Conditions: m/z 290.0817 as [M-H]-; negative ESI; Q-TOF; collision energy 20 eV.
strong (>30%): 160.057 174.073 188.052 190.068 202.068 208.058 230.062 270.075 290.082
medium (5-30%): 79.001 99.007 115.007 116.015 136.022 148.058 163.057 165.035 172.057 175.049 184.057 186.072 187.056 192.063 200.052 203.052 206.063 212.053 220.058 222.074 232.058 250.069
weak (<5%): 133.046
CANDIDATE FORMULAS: C13H13F4NO2 (+2.5 ppm), C11H13N7OS (-4.3 ppm), C12H19Cl2N3O (-5.3 ppm), C7H16ClF2N5O3 (-6.9 ppm), C10H14FN3O6 (+7.9 ppm); 42 CHNOPSFCl formulas within 10 ppm
FORMULA: C13H13F4NO2
SMILES: c1cc(F)cc(C2CC2NC(=O)COCC(F)(F)F)c1
